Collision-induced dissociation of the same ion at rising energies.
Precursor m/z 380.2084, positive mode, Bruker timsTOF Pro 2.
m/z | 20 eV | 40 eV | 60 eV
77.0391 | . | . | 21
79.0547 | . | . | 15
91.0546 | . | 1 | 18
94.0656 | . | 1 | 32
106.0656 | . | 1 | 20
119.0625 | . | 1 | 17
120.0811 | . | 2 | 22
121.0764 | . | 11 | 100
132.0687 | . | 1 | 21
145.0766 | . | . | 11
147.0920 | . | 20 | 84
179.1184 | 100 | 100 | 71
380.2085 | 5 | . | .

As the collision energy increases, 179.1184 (C10H15N2O+) gives way to 121.0764 (C7H9N2+) as the dominant ion.
Q: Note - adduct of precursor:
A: [M+H]+
Q: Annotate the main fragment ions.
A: 179.1184 C10H15N2O+, 147.0920 C9H11N2+, 145.0766 C9H9N2+, 132.0687 C8H8N2+, 121.0764 C7H9N2+, 120.0811 C8H10N+, 119.0625 C7H7N2+, 106.0656 C7H8N+
Q: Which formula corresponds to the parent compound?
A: C21H25N5O2
Q: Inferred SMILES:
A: COCCn1cc2c(n1)C(NC(=O)c1cnn(Cc3ccccc3)c1)CCC2
